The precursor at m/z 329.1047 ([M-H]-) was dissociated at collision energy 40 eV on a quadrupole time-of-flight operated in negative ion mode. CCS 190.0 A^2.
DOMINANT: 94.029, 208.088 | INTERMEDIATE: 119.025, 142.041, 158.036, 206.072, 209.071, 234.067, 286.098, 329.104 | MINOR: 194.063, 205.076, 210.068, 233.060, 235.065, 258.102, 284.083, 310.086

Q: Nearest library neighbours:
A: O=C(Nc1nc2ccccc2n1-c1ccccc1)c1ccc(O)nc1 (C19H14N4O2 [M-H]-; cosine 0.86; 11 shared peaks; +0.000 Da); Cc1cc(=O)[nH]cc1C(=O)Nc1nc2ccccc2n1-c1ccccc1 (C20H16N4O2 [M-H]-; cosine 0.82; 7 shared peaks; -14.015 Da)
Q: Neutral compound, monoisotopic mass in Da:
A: 330.1117
Q: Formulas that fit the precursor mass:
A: C19H14N4O2 (+0.9 ppm), C15H19FO7 (+1.5 ppm), C13H22ClF3N2S (-7.4 ppm), C13H18F4O5 (+8.9 ppm), C16H18N4O2S (-9.3 ppm); 66 CHNOPSFCl formulas within 10 ppm
Q: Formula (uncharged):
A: C19H14N4O2
Q: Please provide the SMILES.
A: c1ccccc1-n1c(NC(=O)c2cc[nH]c(=O)c2)nc2ccccc21
